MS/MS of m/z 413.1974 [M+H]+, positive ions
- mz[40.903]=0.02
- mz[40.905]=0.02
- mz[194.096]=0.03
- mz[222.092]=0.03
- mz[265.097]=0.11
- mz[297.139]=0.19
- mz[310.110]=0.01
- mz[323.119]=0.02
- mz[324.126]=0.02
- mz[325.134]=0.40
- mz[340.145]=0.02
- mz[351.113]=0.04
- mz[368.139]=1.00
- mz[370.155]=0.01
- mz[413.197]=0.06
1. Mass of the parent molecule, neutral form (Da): 412.1899
2. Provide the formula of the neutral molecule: C25H24N4O2
3. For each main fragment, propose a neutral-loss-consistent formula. 368.139 C23H18N3O2+, 325.134 C22H17N2O+, 297.139 C21H17N2+
4. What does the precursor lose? C2H7N (dimethylamine or ethylamine) to 368.139
5. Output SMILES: CN(C)Cc1cccc(N=C(c2ccccc2)c2c(O)[nH]c3cc(C(N)=O)ccc23)c1
6. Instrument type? Orbitrap ID-X
7. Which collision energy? NCE 30
